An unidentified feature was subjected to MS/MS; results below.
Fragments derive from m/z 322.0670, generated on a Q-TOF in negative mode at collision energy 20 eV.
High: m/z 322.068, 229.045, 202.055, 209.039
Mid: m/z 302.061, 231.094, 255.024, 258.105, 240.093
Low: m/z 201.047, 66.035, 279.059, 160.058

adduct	[M-H]-
neutral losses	FH (hydrogen fluoride) to 302.061
formula	C14H14FN3O3S
name	N-[3-(cyclopropylsulfamoyl)-4-fluorophenyl]-1H-pyrrole-2-carboxamide
smiles	c1ccc(C(=O)Nc2ccc(F)c(S(=O)(=O)NC3CC3)c2)[nH]1
